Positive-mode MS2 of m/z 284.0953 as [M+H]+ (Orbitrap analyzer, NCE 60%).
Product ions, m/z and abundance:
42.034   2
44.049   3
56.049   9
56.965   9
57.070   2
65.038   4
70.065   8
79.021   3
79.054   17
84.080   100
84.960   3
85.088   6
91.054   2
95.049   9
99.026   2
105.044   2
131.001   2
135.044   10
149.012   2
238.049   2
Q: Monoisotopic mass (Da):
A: 283.0878
Q: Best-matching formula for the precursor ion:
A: C13H18NO4S+
Q: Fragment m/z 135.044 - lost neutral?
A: C5H11NO2S
Q: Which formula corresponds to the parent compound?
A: C13H17NO4S
Q: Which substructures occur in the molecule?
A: carboxylic acid, sulfonamide, benzene ring, piperidine
Q: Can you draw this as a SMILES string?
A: Cc1ccc(S(=O)(=O)N2CCCCC2)cc1C(=O)O
